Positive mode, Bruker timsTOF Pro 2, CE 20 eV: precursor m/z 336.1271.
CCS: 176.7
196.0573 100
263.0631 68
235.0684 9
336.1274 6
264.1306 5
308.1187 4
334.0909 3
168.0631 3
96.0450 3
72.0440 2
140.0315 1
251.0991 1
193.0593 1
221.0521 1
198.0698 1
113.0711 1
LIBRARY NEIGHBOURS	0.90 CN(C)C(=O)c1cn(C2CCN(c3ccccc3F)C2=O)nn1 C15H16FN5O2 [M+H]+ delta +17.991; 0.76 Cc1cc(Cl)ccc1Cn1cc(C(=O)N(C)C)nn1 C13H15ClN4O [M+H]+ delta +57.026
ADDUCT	[M+H]+
FORMULA	C15H15F2N5O2
FRAGMENTS	196.0573 C10H8F2NO+
SMILES	CN(C)C(=O)c1cn(C2CCN(c3c(F)cccc3F)C2=O)nn1
